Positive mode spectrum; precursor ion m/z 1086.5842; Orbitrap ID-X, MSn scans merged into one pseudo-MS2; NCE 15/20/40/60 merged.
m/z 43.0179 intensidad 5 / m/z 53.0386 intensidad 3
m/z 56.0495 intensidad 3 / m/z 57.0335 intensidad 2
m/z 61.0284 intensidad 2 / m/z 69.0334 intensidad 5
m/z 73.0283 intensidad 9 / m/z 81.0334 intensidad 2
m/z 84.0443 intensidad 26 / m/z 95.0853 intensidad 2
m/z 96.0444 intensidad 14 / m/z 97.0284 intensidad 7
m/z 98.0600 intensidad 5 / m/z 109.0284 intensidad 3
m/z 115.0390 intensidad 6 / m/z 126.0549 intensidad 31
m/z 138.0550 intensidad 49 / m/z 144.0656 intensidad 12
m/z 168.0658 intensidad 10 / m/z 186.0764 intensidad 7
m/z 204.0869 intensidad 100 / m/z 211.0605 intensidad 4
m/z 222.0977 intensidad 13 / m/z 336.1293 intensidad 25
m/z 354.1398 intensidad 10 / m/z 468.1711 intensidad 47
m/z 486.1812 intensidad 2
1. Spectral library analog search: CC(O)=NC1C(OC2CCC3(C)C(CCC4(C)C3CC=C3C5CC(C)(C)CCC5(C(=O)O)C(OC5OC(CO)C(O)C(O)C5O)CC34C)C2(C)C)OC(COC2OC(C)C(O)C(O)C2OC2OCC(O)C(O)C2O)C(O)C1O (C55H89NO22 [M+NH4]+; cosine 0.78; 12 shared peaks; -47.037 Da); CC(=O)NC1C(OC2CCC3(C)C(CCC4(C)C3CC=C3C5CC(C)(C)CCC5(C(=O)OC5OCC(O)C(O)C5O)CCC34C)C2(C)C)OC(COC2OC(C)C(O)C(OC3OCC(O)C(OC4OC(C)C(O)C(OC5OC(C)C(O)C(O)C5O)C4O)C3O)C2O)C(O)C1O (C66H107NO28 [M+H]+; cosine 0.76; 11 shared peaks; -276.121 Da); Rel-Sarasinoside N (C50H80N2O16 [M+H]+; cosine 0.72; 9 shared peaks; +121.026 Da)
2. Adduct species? [M+H]+
3. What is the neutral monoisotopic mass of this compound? 1085.5771
4. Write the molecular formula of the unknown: C54H87NO21
5. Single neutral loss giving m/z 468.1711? C36H58O8
6. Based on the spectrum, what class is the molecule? Prenol lipids / Terpene glycosides
7. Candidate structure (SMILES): CC(=O)NC1C(OC2CCC3(C)C(CCC4(C)C3CC=C3C5CC(C)(C)CCC5(C(=O)OC5OC(CO)C(O)C(O)C5O)CCC34C)C2(C)C)OC(COC2OCC(O)C(O)C2OC2OCC(O)C(O)C2O)C(O)C1O
